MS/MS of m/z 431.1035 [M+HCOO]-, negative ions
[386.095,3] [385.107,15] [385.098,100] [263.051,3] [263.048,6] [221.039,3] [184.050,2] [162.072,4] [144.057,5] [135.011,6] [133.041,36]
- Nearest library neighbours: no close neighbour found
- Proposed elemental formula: C18H18N4O4S
- Which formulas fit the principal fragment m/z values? 385.098 C18H17N4O4S-, 221.039 C10H9N2O2S-, 162.072 C5H12N3OS-, 144.057 C8H6N3-, 133.041 C7H5N2O-
- Annotation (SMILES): O=C(CN1C(=O)CSc2ccccc21)NCCNc1ccccc1[N+](=O)[O-]
- Instrument: Bruker timsTOF Pro 2
- Energy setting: 20 eV
- CCS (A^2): 197.1
